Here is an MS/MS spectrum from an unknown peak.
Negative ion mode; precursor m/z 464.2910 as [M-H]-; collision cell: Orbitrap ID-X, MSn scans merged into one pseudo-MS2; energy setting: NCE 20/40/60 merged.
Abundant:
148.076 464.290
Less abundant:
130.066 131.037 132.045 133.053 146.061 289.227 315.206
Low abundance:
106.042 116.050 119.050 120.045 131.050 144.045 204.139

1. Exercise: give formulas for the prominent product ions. 148.076 C9H10NO-; 146.061 C9H8NO-; 130.066 C9H8N-
2. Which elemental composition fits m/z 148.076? C9H10NO-
3. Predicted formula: C28H39N3O3
4. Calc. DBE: 11
5. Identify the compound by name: JDTic
6. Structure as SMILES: CC(C)C(CN1CCC(C)(c2cccc(O)c2)C(C)C1)NC(=O)C1Cc2ccc(O)cc2CN1
